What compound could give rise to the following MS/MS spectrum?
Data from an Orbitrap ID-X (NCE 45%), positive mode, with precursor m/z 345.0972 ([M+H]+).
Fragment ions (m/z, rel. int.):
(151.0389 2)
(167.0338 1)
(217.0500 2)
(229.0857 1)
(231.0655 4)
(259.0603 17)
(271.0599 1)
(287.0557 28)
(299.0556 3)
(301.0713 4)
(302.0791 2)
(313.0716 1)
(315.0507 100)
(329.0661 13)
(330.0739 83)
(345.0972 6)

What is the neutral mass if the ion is [M+H]+? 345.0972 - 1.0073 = 344.0899 Da.
There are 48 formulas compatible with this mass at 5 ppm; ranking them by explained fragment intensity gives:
C16H18F2O4S +1.6 ppm, 100%
C9H18FN4O7P +0.6 ppm, 99%
C18H16O7 +0.9 ppm, 99%
Equal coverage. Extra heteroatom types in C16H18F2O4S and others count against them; C18H16O7 stands (+0.9 ppm, RDBE 11).
Main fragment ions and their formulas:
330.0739 C17H14O7+, loss of a methyl radical (CH3)
329.0661 C17H13O7+, loss of CH4
315.0507 C16H11O7+, loss of C2H6
301.0713 C16H13O6+, loss of C2H4O
287.0557 C15H11O6+, loss of C3H6O
This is Pachypodol (C18H16O7): COc1cc(O)c2c(=O)c(OC)c(-c3ccc(O)c(OC)c3)oc2c1
Assigned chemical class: Phenylpropanoids and polyketides > Flavonoids > O-methylated flavonoids
Organisms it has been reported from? Pogostemon cablin, Physalis coztomatl and 30 more
